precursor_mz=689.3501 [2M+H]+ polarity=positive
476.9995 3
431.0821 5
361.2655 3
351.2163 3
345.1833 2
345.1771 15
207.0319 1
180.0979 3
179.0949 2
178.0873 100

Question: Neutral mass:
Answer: 344.1712
Question: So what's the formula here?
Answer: C17H23F3N2O2
Question: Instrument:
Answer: Bruker timsTOF Pro 2
Question: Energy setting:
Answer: 40 eV
Question: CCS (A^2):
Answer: 243.9
